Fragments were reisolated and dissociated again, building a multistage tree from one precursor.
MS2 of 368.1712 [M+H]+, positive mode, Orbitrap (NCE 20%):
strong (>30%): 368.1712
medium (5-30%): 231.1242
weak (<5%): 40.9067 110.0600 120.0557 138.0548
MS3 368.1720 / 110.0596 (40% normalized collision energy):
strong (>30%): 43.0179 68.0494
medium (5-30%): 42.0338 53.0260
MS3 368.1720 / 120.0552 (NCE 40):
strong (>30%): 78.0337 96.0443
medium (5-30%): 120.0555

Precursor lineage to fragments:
C19H22N5O3+, minus C13H14N4O2 gives C6H8NO+
C19H22N5O3+, minus C13H16N2O3 gives C6H6N3+
Formula	C19H21N5O3
Smiles	Cc1noc(C)c1CC(=O)N1CCC(c2nc(-c3ccccn3)no2)CC1
